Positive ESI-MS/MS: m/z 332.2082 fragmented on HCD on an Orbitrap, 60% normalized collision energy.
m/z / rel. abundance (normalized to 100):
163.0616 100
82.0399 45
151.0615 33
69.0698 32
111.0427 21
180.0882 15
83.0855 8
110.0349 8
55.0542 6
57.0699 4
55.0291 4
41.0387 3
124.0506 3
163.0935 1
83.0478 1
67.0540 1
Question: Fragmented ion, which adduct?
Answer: [M+H]+
Question: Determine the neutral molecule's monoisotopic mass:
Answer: 331.2008
Question: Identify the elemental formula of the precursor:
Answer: C17H26N5O2+
Question: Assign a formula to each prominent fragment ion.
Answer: 180.0882 C7H10N5O+, 163.0616 C7H7N4O+, 151.0615 C6H7N4O+, 83.0855 C6H11+, 69.0698 C5H9+, 57.0699 C4H9+, 55.0542 C4H7+
Question: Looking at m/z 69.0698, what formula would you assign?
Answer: C5H9+
Question: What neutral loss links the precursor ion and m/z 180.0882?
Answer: C10H16O
Question: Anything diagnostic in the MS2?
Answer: 57.0699 = butyl cation
Question: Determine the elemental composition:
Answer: C17H25N5O2
Question: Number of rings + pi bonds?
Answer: 8
Question: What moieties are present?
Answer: amide
Question: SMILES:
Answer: CC(C)C1CCC(C(=O)NCCc2nnc3c(=O)[nH]ccn23)CC1
Question: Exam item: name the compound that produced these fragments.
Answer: (1r,4r)-N-(2-{8-oxo-7H,8H-[1,2,4]triazolo[4,3-a]pyrazin-3-yl}ethyl)-4-(propan-2-yl)cyclohexane-1-carboxamide
